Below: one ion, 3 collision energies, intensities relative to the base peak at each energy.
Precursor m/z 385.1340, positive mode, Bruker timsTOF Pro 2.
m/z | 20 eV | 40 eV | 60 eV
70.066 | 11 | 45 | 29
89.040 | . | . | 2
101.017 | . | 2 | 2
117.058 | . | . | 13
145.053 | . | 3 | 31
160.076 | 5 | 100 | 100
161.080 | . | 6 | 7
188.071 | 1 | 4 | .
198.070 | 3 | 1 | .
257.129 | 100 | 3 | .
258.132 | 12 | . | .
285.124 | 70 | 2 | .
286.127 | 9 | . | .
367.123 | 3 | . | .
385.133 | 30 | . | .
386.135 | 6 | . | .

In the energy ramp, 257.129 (C15H17N2O2+) starts as the base peak and 160.076 (C10H10NO+) ends as it.
Adduct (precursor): [M+H]+. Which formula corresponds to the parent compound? C19H20N4O3S. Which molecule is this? 1-[2-(5-methoxy-1H-indol-3-yl)acetyl]-N-(1,3-thiazol-2-yl)pyrrolidine-2-carboxamide. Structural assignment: COc1ccc2[nH]cc(CC(=O)N3CCCC3C(=O)Nc3nccs3)c2c1.
